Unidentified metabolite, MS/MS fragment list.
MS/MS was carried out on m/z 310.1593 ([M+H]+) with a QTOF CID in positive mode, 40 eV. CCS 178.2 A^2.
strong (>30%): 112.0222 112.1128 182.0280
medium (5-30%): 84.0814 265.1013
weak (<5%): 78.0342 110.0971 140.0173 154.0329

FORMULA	C15H23N3O2S
SMILES	CCN1CCCC(NC(=O)c2ccc(CNC(C)=O)s2)C1
